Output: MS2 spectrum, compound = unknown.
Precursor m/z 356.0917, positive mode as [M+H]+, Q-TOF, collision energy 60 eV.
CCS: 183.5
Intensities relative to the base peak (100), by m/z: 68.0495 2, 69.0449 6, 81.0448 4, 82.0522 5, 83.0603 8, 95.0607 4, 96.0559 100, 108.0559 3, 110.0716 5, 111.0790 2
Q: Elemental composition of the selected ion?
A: C14H18N3O6S+
Q: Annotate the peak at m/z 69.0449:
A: C3H5N2+
Q: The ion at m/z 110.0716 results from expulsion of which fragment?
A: C9H10O6S
Q: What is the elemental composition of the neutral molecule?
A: C14H17N3O6S
Q: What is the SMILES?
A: COc1cc(OC)cc(S(=O)(=O)NC(C(=O)O)c2ccnn2C)c1
